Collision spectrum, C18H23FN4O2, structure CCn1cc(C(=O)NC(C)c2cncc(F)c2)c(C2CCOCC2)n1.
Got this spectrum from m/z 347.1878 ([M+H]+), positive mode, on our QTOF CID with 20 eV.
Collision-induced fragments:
m/z|I %|label
161.108|9|C10H13N2+
177.103|2|C10H13N2O+
179.118|7|C10H15N2O+
181.134|2|
189.103|3|
206.129|7|C11H16N3O+
207.113|100|C11H15N2O2+
317.178|4|C17H22FN4O+
329.178|4|C18H22FN4O+
347.189|31|C18H24FN4O2+
Ion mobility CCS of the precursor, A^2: 178.9
